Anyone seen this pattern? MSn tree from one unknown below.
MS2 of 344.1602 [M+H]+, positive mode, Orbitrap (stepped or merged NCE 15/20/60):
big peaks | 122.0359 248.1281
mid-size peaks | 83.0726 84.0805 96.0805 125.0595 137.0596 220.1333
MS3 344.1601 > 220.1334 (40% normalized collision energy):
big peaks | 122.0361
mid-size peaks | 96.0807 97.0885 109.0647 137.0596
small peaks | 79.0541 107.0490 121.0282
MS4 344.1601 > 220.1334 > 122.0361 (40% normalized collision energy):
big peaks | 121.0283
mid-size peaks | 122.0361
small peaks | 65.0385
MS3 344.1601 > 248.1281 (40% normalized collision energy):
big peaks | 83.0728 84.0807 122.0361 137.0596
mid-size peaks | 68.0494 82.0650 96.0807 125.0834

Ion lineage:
C18H22N3O4+ -(C5H4N2O2)-> C13H18NO2+ -(C6H12N)-> C7H6O2+
C18H22N3O4+ -(C4H4N2O)-> C14H18NO3+
Question: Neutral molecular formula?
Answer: C18H21N3O4
Question: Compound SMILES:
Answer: COc1ccccc1OCC(=O)N1CCCC(Oc2ncccn2)C1
